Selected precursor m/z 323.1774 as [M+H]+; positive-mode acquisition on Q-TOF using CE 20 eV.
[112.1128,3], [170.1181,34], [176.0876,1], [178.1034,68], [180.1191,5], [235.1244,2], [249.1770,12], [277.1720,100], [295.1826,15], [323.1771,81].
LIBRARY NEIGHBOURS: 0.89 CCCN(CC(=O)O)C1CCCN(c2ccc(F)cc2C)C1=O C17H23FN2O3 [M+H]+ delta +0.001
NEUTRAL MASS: 322.1693
FORMULA: C17H23FN2O3
FRAGMENTS: 277.1720 C16H22FN2O+; 178.1034 C11H13FN+; 170.1181 C9H16NO2+
RDBE: 7
SMILES: CCCN(CC(=O)O)C1CCCN(c2cc(C)ccc2F)C1=O
